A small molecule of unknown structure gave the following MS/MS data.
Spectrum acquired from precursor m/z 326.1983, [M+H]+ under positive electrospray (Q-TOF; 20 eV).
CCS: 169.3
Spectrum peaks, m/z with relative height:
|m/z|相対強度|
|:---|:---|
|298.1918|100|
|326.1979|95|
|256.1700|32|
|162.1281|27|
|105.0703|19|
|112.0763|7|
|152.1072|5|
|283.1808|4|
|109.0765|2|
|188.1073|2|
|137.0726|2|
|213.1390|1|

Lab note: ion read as [M+H]+, so M = 326.1983 - 1.0073 = 325.1910 Da.
21 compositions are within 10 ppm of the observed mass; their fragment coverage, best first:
C15H24FN5O2 -1.2 ppm, 99%
C18H23N5O +2.3 ppm, 99%
C10H25ClFN9 +1.5 ppm, 82%
C10H27N7O3S +4.4 ppm, 72%
Tied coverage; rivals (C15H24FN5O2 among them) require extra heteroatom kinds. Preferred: C18H23N5O, +2.3 ppm, RDBE 10.
Assigned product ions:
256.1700 C17H22NO+, loss of CH2N4
162.1281 C11H16N+, loss of C7H8N4O
152.1072 C9H14NO+, loss of C9H10N4
112.0763 C6H10NO+, loss of C12H14N4
105.0703 C8H9+, loss of C10H15N5O
Explained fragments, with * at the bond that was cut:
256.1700 *CCC(CC*)C(=O)N(CCc1ccccc1)C1CC1
162.1281 *N(CCc1ccccc1)C1CC1
112.0763 *CCN(C(*)=O)C1CC1
105.0703 *CCc1ccccc1
Hence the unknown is O=C(C1CCc2nnnn2CC1)N(CCc1ccccc1)C1CC1, corresponding to C18H23N5O.
